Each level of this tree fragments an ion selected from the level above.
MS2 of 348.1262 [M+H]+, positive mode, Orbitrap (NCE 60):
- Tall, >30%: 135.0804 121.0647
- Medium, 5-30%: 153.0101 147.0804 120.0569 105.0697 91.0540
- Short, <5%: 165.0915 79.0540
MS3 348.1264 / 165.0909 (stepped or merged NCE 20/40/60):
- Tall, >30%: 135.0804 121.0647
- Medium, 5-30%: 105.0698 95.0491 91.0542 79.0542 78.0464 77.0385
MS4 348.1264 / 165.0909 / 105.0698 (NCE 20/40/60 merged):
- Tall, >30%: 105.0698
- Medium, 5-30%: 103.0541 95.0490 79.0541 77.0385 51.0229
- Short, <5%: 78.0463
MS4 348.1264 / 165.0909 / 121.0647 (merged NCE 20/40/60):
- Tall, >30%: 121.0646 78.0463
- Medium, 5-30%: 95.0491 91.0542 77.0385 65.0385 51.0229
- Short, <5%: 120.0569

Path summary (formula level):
C18H22NO4S+, minus C8H9NO2S gives C10H13O2+, minus C2H4O2 gives C8H9+
C18H22NO4S+, minus C8H9NO2S gives C10H13O2+, minus C2H4O gives C8H9O+
1. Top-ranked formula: C18H21NO4S
2. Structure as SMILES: COc1ccc(C(CCO)NC(=O)c2cc3c(s2)CCOC3)cc1
